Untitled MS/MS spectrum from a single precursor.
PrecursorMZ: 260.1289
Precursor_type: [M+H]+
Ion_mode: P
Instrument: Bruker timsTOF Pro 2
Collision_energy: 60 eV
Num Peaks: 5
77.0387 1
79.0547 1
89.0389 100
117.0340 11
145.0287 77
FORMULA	C15H17NO3
RDBE	8
SMILES	CC1(CO)CCCN1C(=O)c1coc2ccccc12
